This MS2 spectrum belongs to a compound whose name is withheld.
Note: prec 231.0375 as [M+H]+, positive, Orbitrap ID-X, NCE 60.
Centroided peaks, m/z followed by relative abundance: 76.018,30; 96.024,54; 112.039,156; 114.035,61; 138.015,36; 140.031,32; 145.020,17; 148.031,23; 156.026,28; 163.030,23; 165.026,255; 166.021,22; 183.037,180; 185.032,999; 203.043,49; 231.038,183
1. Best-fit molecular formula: C9H5F3N2O2
2. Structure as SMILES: O=C(O)c1cccn2cc(C(F)(F)F)nc12
